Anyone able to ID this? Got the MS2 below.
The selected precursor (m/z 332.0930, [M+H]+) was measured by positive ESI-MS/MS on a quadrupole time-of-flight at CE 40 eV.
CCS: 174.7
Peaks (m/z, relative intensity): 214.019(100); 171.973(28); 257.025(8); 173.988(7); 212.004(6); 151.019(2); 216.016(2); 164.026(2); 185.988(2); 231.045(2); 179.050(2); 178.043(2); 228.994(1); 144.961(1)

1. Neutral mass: 331.0854
2. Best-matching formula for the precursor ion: C14H20Cl2N3O2+
3. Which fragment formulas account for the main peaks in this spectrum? 257.025 C11H11Cl2N2O+; 214.019 C10H10Cl2N+; 171.973 C7H4Cl2N+
4. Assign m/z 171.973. C7H4Cl2N+
5. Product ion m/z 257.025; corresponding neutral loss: C3H9NO
6. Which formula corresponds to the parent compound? C14H19Cl2N3O2
7. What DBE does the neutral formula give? 6
8. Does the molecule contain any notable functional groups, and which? alcohol; aniline nitrogen; urea; benzene ring; pyrrolidine; aryl chloride
9. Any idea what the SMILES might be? c1cc(N2CCC(NC(=O)NCC(C)O)C2)c(Cl)cc1Cl
